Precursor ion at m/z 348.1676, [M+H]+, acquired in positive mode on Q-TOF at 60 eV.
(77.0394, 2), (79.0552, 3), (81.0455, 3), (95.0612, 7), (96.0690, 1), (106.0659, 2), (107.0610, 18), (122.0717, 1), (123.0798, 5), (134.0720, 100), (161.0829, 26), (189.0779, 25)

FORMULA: C16H21N5O4
SMILES: COC(=O)C(NC(=O)c1cc(=O)n(-c2nc(C)cc(C)n2)[nH]1)C(C)C
NAME: methyl 2-{[1-(4,6-dimethylpyrimidin-2-yl)-5-oxo-2,5-dihydro-1H-pyrazol-3-yl]formamido}-3-methylbutanoate
